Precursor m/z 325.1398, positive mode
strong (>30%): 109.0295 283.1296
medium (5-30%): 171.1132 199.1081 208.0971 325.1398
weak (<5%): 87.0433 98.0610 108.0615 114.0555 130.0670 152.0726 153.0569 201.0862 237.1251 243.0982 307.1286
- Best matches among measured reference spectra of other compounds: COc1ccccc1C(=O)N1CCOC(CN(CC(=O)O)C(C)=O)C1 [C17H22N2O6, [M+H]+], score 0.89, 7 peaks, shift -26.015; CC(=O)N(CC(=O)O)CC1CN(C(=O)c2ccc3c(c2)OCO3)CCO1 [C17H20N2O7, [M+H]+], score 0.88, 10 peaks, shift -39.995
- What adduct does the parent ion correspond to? [M+H]+
- Assigned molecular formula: C15H20N2O6
- Can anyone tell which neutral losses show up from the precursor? H2O (water) to 307.1286; C2H2O (ketene) to 283.1296
- Functional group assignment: carboxylic acid; amide; morpholine; furan
- What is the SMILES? CC(=O)N(CC(=O)O)CC1CN(C(=O)c2ccoc2C)CCO1
- Which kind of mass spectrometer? Bruker timsTOF Pro 2
- Energy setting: 20/40/60 eV combined
- CCS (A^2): 240.8
